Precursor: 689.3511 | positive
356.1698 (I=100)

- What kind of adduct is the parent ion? [2M+Na]+
- Elemental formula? C16H23N5O3
- Which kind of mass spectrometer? Bruker timsTOF Pro 2
- CE: 40 eV
- Collision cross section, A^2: 253.4
